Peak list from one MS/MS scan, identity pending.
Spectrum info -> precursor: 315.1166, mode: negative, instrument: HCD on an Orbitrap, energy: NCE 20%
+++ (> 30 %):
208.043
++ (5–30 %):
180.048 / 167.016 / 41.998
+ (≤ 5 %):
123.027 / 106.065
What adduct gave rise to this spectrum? [M-H]-
What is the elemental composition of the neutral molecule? C17H20N2O2S
What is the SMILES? CSc1ccc(C(O)CNC(=O)Nc2ccccc2C)cc1
